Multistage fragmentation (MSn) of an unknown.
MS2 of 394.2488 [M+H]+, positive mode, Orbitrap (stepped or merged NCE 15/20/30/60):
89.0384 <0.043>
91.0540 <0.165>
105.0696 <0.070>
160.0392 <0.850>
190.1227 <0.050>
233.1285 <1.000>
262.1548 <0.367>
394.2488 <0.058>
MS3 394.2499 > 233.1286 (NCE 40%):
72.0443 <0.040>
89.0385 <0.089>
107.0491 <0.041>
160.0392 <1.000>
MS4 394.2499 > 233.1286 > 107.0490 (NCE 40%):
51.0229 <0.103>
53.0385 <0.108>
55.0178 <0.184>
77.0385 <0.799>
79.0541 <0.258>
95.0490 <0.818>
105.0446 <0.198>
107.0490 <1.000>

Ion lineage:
C24H32N3O2+ -(C11H15N)-> C13H17N2O2+ -(C6H10N2O)-> C7H7O+
{"formula": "C24H31N3O2", "smiles": "CCN(CC)C(=O)c1ccc(CNC(=O)N2CC(C)(C)C2c2ccccc2)cc1", "name": "N-{[4-(diethylcarbamoyl)phenyl]methyl}-3,3-dimethyl-2-phenylazetidine-1-carboxamide"}
